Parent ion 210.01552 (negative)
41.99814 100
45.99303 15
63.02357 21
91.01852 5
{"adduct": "[M-H]-", "candidate_formulas": "C5H7F2N3O2S (+0.4 ppm), C7H5N3O5 (-0.6 ppm), C10H10ClNS (+2.6 ppm), C7H11ClFNOS (-2.8 ppm), C8H9N3S2 (-4.7 ppm); 7 CHNOPSFCl formulas within 5 ppm", "formula": "C7H5N3O5", "fragments": "45.99303 NO2-, 41.99814 CNO-", "diagnostic_ions": "41.99814 = cyanate", "class": "Benzene and substituted derivatives / Nitrobenzenes", "smiles": "c1c([N+](=O)[O-])cc(C(N)=O)cc1[N+](=O)[O-]", "name": "3,5-Dinitrobenzamide", "instrument": "Orbitrap ID-X", "collision_energy": "NCE 60%"}
